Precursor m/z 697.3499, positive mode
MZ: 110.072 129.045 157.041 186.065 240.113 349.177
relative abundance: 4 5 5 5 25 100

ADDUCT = [2M+H]+
NEUTRAL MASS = 348.1699
FORMULA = C19H20N6O
RDBE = 13
SMILES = CN(c1cccnn1)C1CCN(C(=O)c2cnc3ccccc3n2)CC1
INSTRUMENT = Bruker timsTOF Pro 2
COLLISION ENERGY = stepped 20/40/60 eV
CCS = 248.6
